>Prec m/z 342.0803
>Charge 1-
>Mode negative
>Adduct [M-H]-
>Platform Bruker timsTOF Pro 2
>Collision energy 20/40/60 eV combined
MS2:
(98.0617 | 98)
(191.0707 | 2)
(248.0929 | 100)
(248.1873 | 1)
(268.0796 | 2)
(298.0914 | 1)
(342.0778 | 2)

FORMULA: C15H15F2NO6
FRAGMENTS: 248.0929 C13H14NO4-, 98.0617 C5H8NO-
NAME: 1-({[6-(difluoromethoxy)-1,3-dioxaindan-5-yl]methyl}(methyl)carbamoyl)cyclopropane-1-carboxylic acid
SMILES: C1Oc2cc(CN(C)C(=O)C3(C(=O)O)CC3)c(OC(F)F)cc2O1
